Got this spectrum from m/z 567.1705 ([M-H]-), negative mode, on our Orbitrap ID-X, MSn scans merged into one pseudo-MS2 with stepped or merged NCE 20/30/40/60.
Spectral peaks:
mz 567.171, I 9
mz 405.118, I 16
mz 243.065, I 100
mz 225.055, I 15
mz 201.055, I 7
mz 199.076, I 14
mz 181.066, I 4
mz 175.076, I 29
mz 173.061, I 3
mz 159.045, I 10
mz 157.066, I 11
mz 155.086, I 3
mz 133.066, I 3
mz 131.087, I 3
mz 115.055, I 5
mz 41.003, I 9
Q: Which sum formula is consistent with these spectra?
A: C26H32O14
Q: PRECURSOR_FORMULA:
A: C26H31O14-
Q: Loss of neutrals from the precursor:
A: C6H10O5 (an anhydrohexose) to 405.118
Q: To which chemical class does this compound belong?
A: Stilbenes / Stilbene glycosides
Q: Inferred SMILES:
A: OCC1OC(Oc2cc(O)cc(C=Cc3ccc(OC4OC(CO)C(O)C(O)C4O)cc3O)c2)C(O)C(O)C1O
Q: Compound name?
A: Mulberroside A
Q: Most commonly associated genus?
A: Morus
